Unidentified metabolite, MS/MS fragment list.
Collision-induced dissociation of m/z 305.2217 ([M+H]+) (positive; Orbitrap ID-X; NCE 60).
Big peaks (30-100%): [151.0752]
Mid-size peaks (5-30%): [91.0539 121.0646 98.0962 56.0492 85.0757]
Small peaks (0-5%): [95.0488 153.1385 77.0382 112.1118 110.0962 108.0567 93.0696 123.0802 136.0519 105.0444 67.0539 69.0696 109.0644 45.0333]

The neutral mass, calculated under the [M+H]+ assumption, is 305.2217 - 1.0073 = 304.2144 Da.
Searched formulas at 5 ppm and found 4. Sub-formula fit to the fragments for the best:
C13H29ClN6 +0.7 ppm, 20%
C18H28N2O2 -2.2 ppm, 100%
C11H25FN8O +2.9 ppm, 27%
C11H28N8S -4.4 ppm, 22%
The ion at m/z 151.0752 discriminates the candidates: C18H28N2O2 gives C9H11O2+, while C11H25FN8O offers no subformula.
The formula C18H28N2O2 best accounts for the observed fragments, at -2.2 ppm and RDBE 6.
Assign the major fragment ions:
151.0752 C9H11O2+, loss of C9H18N2
121.0646 C8H9O+, loss of C10H20N2O
98.0962 C6H12N+, loss of C12H17NO2
91.0539 C7H7+, loss of C11H22N2O2; benzyl/tropylium
56.0492 C3H6N+, loss of C15H23NO2
Substructures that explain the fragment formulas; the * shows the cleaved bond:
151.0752 *Cc1cc(OC)cc(OC)c1
Identity: 1-cyclopentyl-4-[(3,5-dimethoxyphenyl)methyl]piperazine, C18H28N2O2, structure COc1cc(CN2CCN(C3CCCC3)CC2)cc(OC)c1.
